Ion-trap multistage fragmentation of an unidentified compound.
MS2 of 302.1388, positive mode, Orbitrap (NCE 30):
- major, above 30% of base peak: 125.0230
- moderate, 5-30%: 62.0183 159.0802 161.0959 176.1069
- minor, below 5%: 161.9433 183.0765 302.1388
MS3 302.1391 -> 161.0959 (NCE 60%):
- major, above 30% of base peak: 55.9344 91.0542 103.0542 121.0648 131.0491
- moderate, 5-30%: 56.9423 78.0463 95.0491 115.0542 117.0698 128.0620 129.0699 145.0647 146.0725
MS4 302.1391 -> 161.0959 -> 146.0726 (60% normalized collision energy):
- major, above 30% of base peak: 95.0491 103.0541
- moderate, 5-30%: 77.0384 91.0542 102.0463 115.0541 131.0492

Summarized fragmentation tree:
C17H20NO4+ -(C6H7NO3)-> C11H13O+ -(CH3)-> C10H10O+
Adduct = [M+H]+
Formula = C17H19NO4
Smiles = COc1cccc(C2CCCN2Cc2cc(C(=O)O)co2)c1
